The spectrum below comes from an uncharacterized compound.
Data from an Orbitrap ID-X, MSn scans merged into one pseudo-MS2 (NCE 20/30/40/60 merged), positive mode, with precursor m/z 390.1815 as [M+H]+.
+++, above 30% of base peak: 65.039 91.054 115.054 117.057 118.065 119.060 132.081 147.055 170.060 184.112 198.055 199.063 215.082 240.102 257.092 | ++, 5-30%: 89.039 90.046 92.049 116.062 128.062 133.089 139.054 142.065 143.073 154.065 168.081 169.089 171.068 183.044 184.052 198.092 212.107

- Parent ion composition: C23H24N3O3+
- Composition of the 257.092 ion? C14H13N2O3+
- What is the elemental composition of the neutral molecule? C23H23N3O3
- What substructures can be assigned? amide; aniline nitrogen; benzene ring; furan
- SMILES: c1(C(=O)Nc2ccc(NC(C)=O)cc2)ccoc1CN1c2ccccc2CC1C
